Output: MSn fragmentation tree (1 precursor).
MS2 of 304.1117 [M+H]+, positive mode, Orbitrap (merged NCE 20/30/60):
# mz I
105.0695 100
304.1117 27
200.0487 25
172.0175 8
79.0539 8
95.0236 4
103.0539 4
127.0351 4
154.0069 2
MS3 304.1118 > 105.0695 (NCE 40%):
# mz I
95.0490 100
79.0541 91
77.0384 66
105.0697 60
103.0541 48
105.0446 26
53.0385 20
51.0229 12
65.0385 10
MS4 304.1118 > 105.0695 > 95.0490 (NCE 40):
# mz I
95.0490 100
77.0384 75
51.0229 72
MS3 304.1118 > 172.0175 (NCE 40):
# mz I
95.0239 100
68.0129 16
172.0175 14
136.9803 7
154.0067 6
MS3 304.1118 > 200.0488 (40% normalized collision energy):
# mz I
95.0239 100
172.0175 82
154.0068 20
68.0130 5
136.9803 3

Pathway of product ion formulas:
C15H18N3O2S+ -(C7H9N3O2S)-> C8H9+
C15H18N3O2S+ -(C10H12)-> C5H6N3O2S+
C15H18N3O2S+ -(C8H8)-> C7H10N3O2S+
{"formula": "C15H17N3O2S", "smiles": "CCOC(=O)c1cnc(SCc2ccc(C)cc2)nc1N"}
